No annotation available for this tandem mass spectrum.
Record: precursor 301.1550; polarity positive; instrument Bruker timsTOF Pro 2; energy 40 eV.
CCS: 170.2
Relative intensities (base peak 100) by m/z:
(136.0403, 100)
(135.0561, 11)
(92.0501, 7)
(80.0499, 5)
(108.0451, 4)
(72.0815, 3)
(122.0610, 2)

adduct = [M+H]+
formula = C17H20N2O3
smiles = CCC(CNC(=O)c1c[nH]c(C)cc1=O)Oc1ccccc1
